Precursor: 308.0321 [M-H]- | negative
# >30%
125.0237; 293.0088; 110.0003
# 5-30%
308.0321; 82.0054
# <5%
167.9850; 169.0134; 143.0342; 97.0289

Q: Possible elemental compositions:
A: C21H5F2N (+1.2 ppm), C12H14ClF2NO2S (-2.6 ppm), C14H12ClNO5 (-3.3 ppm), C13H12FN3OS2 (-3.9 ppm); 32 CHNOPSFCl formulas within 5 ppm
Q: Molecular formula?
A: C14H12ClNO5
Q: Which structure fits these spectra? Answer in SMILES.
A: COc1coc(C(=O)Nc2ccc(OC)c(Cl)c2)cc1=O
Q: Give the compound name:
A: N-(3-chloro-4-methoxyphenyl)-5-methoxy-4-oxo-4H-pyran-2-carboxamide
Q: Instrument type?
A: Orbitrap ID-X
Q: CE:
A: 30% (normalized)
